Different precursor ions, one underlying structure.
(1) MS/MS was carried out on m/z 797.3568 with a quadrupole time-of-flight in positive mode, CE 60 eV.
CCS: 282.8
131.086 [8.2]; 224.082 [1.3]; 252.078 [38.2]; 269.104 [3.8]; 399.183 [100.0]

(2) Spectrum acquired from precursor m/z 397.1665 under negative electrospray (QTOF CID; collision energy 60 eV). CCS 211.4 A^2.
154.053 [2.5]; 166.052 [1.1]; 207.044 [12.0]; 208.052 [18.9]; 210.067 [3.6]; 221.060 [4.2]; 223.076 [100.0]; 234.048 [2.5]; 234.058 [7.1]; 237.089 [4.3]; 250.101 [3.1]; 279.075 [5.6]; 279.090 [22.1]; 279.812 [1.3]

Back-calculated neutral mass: 398.1748 from 797.3568 as [2M+H]+, 398.1738 from 397.1665 as [M-H]-.
FORMULA	C24H22N4O2
FRAGMENTS	from the [M-H]- precursor, 279.090 C15H11N4O2-; 210.067 C12H8N3O-; 208.052 C12H6N3O-
SMILES	Cn1c(=O)[nH]c2ncc(-c3cccc(C(=O)NCC4CC4c4ccccc4)c3)cc21
